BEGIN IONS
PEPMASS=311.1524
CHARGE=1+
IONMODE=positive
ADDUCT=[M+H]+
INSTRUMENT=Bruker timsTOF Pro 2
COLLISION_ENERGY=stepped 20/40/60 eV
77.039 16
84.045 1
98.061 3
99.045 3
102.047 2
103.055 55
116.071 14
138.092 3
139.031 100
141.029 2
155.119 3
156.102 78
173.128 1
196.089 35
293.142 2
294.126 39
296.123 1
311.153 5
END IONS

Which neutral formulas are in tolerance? C16H23ClN2O2 (+1.0 ppm), C9H20ClFN8O (+6.0 ppm), C17H18N4O2 (+6.9 ppm), C13H23FO7 (+7.6 ppm), C19H19FN2O (-9.7 ppm); 33 CHNOPSFCl formulas within 10 ppm. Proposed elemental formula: C16H23ClN2O2. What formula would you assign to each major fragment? 294.126 C16H21ClNO2+; 196.089 C11H15ClN+; 156.102 C8H14NO2+; 139.031 C8H8Cl+; 103.055 C8H7+. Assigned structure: c1(C(C)N(C(=O)CC(CN)CO)C2CC2)ccccc1Cl.
